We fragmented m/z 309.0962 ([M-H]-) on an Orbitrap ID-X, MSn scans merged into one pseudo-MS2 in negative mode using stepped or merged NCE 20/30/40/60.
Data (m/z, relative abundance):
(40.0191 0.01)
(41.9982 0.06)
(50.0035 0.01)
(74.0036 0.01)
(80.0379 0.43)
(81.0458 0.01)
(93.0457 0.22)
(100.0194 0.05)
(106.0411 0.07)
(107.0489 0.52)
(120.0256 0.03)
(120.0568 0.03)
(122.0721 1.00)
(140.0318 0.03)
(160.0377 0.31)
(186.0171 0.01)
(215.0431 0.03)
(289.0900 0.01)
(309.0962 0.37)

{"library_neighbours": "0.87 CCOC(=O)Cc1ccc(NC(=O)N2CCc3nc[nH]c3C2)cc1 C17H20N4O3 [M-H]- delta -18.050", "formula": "C14H13F3N4O", "precursor_ion": "C14H12F3N4O-", "diagnostic_ions": "41.9982 = cyanate", "smiles": "O=C(Nc1ccccc1C(F)(F)F)N1CCc2nc[nH]c2C1", "name": "N-[2-(TRIFLUOROMETHYL)PHENYL]-1H,4H,5H,6H,7H-IMIDAZO[4,5-C]PYRIDINE-5-CARBOXAMIDE"}
